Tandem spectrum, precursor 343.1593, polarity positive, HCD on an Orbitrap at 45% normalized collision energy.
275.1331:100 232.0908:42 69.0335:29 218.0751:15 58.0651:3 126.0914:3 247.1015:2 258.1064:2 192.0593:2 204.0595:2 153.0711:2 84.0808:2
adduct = [M+H]+
formula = C18H22N4OS
precursor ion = C18H23N4OS+
fragments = 275.1331 C14H19N4S+; 232.0908 C12H14N3S+; 218.0751 C11H12N3S+; 126.0914 C7H12NO+; 69.0335 C4H5O+; 58.0651 C3H8N+
smiles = O=C(C1CC1)N1CCCN(c2nnc(Cc3ccccc3)s2)CC1
